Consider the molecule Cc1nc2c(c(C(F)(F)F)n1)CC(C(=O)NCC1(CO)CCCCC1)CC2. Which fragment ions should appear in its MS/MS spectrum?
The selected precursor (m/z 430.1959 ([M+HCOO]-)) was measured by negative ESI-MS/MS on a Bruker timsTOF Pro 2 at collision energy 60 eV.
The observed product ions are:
111.0823 (13) [C7H11O-] 155.0602 (9) [C10H7N2-] 155.0645 (3) 175.0676 (59) [C10H8FN2-] 193.0582 (5) [C10H7F2N2-] 195.0738 (100) [C10H9F2N2-]
Ion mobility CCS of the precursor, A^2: 203.3
